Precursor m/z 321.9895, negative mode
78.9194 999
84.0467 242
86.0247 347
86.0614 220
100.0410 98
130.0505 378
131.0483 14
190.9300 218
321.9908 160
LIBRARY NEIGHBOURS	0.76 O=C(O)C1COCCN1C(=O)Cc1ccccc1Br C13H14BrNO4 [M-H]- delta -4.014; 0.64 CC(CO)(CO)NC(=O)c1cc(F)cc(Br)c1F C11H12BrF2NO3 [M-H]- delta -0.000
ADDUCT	[M-H]-
FORMULA	C11H12BrF2NO3
PRECURSOR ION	C11H11BrF2NO3-
FRAGMENTS	130.0505 C5H8NO3-; 86.0614 C4H8NO-; 86.0247 C3H4NO2-; 84.0467 C4H6NO-; 78.9194 Br-
SMILES	CC(O)C(CO)NC(=O)c1cc(F)cc(Br)c1F
NAME	3-bromo-N-[(2R,3R)-1,3-dihydroxybutan-2-yl]-2,5-difluorobenzamide
INSTRUMENT	Bruker timsTOF Pro 2
COLLISION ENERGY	stepped 20/40/60 eV
CCS	158.2
